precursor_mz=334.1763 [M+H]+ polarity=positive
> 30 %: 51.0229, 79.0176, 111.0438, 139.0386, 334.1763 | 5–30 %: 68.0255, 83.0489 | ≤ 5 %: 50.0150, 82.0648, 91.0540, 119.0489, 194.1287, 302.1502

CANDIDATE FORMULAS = C9H25ClFN7O3 (-0.4 ppm), C17H23N3O4 (+0.5 ppm), C17H29ClFNS (-0.9 ppm), C14H27ClF3NO2 (+2.3 ppm), C13H27F3NO3P (+2.9 ppm); 18 CHNOPSFCl formulas within 5 ppm
FORMULA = C17H23N3O4
FRAGMENTS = 194.1287 C10H16N3O+, 139.0386 C7H7O3+, 111.0438 C6H7O2+, 83.0489 C5H7O+, 82.0648 C5H8N+, 79.0176 C5H3O+, 68.0255 C4H4O+, 51.0229 C4H3+
GROUPS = ester, methoxy, tertiary amine, piperidine, furan
SMILES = C1CC(c2nnc(C(C)C)o2)CCN1Cc1ccc(C(=O)OC)o1
INSTRUMENT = Orbitrap ID-X, MSn scans merged into one pseudo-MS2
COLLISION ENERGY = merged NCE 20/30/40/60
